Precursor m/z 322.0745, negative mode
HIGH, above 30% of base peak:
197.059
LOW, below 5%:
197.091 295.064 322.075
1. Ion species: [M-H]-
2. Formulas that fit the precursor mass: C9H15F5N3O2P (-1.3 ppm), C18H14ClN3O (-2.4 ppm), C13H16F3NO3S (+4.6 ppm); 32 CHNOPSFCl formulas within 5 ppm
3. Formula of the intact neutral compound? C18H14ClN3O
4. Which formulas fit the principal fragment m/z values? 197.059 C11H7N3O-
5. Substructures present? nitrile, benzene ring, aryl chloride
6. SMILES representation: c1(CNc2oc(-c3cccc(C)c3)nc2C#N)ccccc1Cl
7. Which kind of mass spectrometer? Orbitrap ID-X
8. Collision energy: NCE 20
